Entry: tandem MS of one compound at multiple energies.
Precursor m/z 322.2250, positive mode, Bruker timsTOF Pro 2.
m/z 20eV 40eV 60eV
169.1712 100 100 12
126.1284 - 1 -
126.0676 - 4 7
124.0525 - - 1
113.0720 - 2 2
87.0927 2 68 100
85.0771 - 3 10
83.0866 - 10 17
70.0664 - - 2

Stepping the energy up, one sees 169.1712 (C10H21N2+) lose its lead to 87.0927 (C4H11N2+).
Q: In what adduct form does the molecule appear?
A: [M+H]+
Q: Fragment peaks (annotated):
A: 169.1712 C10H21N2+, 87.0927 C4H11N2+, 85.0771 C4H9N2+, 83.0866 C6H11+
Q: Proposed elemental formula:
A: C16H27N5O2
Q: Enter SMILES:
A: COc1nn(C)cc1NC(=O)N1CCN(C2CCCCC2)CC1
